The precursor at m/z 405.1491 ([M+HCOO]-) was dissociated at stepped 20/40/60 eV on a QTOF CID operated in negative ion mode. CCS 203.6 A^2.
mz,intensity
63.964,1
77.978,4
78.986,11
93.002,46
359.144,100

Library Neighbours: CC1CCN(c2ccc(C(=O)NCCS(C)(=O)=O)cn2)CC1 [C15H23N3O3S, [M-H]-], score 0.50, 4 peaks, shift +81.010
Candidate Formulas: C19H24N2O3S (+0.4 ppm), C12H21FN8O2S (+4.7 ppm), C11H20F4N6O3 (-6.7 ppm), C11H21ClN10O2 (-7.9 ppm), C16H25ClF4O2 (+8.3 ppm); 83 CHNOPSFCl formulas within 10 ppm
Formula: C19H24N2O3S
Fragments: 359.144 C19H23N2O3S-; 93.002 C2H5O2S-; 78.986 CH3O2S-; 77.978 CH2O2S-
Smiles: CS(=O)(=O)CCNC(=O)N1CCC(c2cccc3ccccc23)CC1
